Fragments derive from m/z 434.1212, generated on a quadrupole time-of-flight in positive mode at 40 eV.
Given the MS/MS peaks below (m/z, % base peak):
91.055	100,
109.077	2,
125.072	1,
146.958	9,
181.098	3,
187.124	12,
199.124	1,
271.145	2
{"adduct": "[M+H]+", "formula": "C20H23N3O4S2", "smiles": "CCOC(=O)C(NS(=O)(=O)c1cccs1)c1c(C)nn(Cc2ccccc2)c1C"}
